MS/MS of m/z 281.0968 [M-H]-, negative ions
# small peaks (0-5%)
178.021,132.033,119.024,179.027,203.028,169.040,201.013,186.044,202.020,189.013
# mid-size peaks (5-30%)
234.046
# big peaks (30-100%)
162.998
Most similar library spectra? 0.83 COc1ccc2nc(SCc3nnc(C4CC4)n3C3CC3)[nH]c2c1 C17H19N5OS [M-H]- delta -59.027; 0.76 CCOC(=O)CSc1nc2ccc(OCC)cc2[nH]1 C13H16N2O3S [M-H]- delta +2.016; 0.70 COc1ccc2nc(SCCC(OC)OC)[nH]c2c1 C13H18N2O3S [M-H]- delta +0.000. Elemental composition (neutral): C13H18N2O3S. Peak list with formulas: 234.046 C11H10N2O2S-, 178.021 C8H6N2OS-, 162.998 C7H3N2OS-. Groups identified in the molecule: methoxy, thioether, benzene ring, imidazole. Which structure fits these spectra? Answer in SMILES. COCC(CSc1nc2ccc(OC)cc2[nH]1)OC. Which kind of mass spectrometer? Bruker timsTOF Pro 2. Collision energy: 40 eV. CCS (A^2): 177.3.
